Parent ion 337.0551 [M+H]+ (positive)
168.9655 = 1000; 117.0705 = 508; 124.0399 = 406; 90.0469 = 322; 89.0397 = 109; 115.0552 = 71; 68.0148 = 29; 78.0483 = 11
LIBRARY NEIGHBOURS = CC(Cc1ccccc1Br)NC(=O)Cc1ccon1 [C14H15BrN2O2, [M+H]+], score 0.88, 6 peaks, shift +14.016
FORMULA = C15H17BrN2O2
FRAGMENTS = 168.9655 C7H6Br+; 124.0399 C6H6NO2+; 117.0705 C9H9+
SMILES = CCc1ocnc1C(=O)NCC(C)c1ccc(Br)cc1
INSTRUMENT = Bruker timsTOF Pro 2
COLLISION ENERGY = 60 eV
CCS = 164.3
